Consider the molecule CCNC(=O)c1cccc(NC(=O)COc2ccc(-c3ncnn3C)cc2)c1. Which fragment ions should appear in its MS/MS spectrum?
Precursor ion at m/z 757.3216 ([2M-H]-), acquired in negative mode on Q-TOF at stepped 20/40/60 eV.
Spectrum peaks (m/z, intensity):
INTENSE, >30%: [378.158 [C20H20N5O3-] 320.153 [C18H18N5O-]]
MODERATE, 5-30%: [174.067 [C9H8N3O-]]
FAINT, <5%: [159.045]
Ion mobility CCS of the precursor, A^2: 263.1
